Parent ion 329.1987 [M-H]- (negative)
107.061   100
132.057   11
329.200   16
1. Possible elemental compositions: C18H26N4O2 (+1.2 ppm), C13H29F3N4S (-1.6 ppm), C16H31N2O3P (-3.8 ppm); 21 CHNOPSFCl formulas within 10 ppm
2. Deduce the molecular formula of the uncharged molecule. C18H26N4O2
3. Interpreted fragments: 132.057 C7H6N3-; 107.061 C6H7N2-
4. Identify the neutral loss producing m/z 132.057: C11H19NO2
5. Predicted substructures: amide; piperidine; pyrazole
6. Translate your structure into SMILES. N1(C(=O)C2CCCC2)CCCC(NC(=O)c2c[nH]nc2C2CC2)C1
7. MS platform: Bruker timsTOF Pro 2
8. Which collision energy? 40 eV
9. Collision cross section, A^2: 188.0
